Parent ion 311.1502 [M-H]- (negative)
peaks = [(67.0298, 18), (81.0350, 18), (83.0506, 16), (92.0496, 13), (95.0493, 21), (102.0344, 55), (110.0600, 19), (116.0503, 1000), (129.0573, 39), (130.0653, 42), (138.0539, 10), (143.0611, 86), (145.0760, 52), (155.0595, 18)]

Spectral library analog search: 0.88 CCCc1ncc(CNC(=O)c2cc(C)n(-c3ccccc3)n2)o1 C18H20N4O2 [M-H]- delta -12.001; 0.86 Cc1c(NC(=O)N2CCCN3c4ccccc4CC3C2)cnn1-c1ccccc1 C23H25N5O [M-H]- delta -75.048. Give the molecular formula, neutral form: C17H20N4O2. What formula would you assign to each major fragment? 143.0611 C9H7N2-, 116.0503 C8H6N-, 102.0344 C7H4N-. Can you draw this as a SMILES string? O=C1CCCCC(C(=O)NCc2ccccc2-n2cccn2)N1. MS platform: Bruker timsTOF Pro 2. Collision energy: 60 eV. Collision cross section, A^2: 178.6.
